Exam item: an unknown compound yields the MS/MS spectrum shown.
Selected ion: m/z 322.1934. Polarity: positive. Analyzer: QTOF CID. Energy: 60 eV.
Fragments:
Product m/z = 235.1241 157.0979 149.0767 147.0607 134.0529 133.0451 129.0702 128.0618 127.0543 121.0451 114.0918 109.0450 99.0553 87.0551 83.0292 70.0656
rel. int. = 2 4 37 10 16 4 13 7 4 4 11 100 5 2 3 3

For [M+H]+ the neutral molecule weighs 322.1934 - 1.0073 = 321.1861.
Candidate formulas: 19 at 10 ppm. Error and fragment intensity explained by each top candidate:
C17H24FN3O2 +2.7 ppm, 98%
C10H21F2N9O +7.5 ppm, 67%
C22H24FN -9.8 ppm, 86%
Flag: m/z 114.0918 has no C22H24FN-derived formula; C17H24FN3O2 gives C6H12NO+.
Best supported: C17H24FN3O2, mass error +2.7 ppm, RDBE 7.
Here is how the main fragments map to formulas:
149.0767 C10H10F+, loss of C7H15N3O2
147.0607 C10H8F+, loss of C7H17N3O2
134.0529 C9H7F+, loss of C8H18N3O2
129.0702 C10H9+, loss of C7H16FN3O2
114.0918 C6H12NO+, loss of C11H13FN2O
109.0450 C7H6F+, loss of C10H19N3O2; fluorobenzyl
99.0553 C4H7N2O+, loss of C13H18FNO
Each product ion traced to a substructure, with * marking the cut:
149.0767 *CCCC(*)c1cccc(F)c1
147.0607 *CCCC(*)c1cccc(F)c1
134.0529 *CCC(*)c1cccc(F)c1
114.0918 *CCN1CCOCC1
Record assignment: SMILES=O=C(NCCN1CCOCC1)N1CCCC1c1cccc(F)c1; formula=C17H24FN3O2
Stereo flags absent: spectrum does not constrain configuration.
